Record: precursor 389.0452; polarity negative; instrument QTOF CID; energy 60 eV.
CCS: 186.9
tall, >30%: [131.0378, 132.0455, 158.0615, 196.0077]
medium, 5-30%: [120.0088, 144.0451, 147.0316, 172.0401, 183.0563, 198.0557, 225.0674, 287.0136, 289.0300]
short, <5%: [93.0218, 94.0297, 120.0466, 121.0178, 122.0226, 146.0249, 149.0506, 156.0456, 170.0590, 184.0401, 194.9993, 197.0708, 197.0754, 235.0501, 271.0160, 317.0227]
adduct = [M-H]-
neutral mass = 390.0522
formula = C17H14N2O7S
fragments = 196.0077 C8H6NO3S-; 132.0455 C8H6NO-; 131.0378 C8H5NO-
smiles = O=C1Cc2cc(S(=O)(=O)Nc3cc4c(cc3C(=O)O)OCCO4)ccc2N1
name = 7-(2-oxo-2,3-dihydro-1H-indole-5-sulfonamido)-2,3-dihydro-1,4-benzodioxine-6-carboxylic acid
